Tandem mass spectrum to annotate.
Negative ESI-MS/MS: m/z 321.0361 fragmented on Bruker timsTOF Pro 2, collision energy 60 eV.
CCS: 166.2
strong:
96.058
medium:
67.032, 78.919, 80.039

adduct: [M-H]-
formula: C13H15BrN4O
smiles: Cc1cccc(CNC(=O)NCc2cc[nH]n2)c1Br
